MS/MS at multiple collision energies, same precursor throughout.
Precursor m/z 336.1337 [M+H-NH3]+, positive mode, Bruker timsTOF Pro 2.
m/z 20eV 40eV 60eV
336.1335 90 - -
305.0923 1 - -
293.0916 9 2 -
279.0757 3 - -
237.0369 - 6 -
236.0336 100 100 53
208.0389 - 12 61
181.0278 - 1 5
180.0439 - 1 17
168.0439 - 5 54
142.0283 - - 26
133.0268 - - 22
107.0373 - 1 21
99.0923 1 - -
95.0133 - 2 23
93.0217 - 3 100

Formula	C19H20N4O3
Smiles	Cn1ccc(C(=O)NC2CC(=O)N(C3CC3)C2c2cccnc2)cc1=O
